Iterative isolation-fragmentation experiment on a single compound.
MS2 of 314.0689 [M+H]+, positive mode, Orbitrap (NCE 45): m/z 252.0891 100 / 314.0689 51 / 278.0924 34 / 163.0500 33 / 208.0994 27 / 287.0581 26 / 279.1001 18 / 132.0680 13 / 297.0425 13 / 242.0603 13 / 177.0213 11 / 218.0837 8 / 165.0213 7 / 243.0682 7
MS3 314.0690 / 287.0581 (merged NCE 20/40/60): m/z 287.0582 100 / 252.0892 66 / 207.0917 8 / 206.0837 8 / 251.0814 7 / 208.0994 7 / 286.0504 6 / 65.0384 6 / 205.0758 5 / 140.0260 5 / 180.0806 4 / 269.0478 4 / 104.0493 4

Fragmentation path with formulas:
C16H13ClN3O2+, minus CHN gives C15H12ClN2O2+
1. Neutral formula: C16H12ClN3O2
2. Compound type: Organoheterocyclic compounds > Azoles > Pyrazoles
3. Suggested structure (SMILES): Clc1ccc(-c2cnn(-c3ccc(C(=O)O)cc3)c2N)cc1
4. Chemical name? 4-[5-amino-4-(4-chlorophenyl)-1H-pyrazol-1-yl]benzoic acid
